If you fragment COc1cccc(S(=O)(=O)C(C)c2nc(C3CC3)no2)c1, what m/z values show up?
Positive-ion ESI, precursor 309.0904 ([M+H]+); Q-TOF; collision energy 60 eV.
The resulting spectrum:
  63.0227 36 <C5H3+>
  77.0388 1000 <C6H5+>
  79.0549 66 <C6H7+>
  81.0449 45 <C4H5N2+>
  83.0605 57 <C4H7N2+>
  92.0258 890 <C6H4O+>
  94.0411 52 <C6H6O+>
  107.0494 187 <C7H7O+>
CCS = 168.7
